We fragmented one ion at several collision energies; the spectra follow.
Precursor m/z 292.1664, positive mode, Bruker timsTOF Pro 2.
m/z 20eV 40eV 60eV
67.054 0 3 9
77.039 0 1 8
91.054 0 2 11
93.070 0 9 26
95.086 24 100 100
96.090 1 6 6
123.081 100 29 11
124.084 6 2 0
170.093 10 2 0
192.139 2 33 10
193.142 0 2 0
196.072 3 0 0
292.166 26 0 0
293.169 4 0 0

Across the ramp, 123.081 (C8H11O+) is the base peak at the low end and 95.086 (C7H11+) at the high end.
adduct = [M+H]+
fragments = 192.139 C12H18NO+, 123.081 C8H11O+, 95.086 C7H11+, 93.070 C7H9+, 91.054 C7H7+
formula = C15H21N3O3
smiles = CC(C(=O)NC1COCC1Oc1cn[nH]c1)=C1CCCC1
